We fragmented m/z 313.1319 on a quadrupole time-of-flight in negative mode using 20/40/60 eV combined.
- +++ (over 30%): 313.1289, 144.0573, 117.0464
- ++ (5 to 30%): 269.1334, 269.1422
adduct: [M-H]-
formula: C16H18N4O3
rdbe: 10
groups: carboxylic acid, amide, benzene ring, piperidine
smiles: CC1(C(=O)O)CCCN(C(=O)c2ncn(-c3ccccc3)n2)C1
